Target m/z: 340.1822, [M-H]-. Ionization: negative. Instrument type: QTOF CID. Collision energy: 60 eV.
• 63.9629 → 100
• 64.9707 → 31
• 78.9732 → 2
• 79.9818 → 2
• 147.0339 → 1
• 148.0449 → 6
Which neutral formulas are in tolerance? C10H22F3N9O (-1.4 ppm), C13H32N3O3PS (-2.1 ppm), C15H27N5O2S (+2.7 ppm); 32 CHNOPSFCl formulas within 10 ppm
Formula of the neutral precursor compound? C15H27N5O2S
Assigned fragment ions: 148.0449 C5H10NO2S-, 64.9707 HO2S-, 63.9629 O2S-
Can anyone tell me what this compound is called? N-cyclopentyl-1-[(1-ethyl-1H-1,2,4-triazol-5-yl)methyl]piperidine-3-sulfonamide
Enter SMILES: C1CCC(NS(=O)(=O)C2CCCN(Cc3ncnn3CC)C2)C1
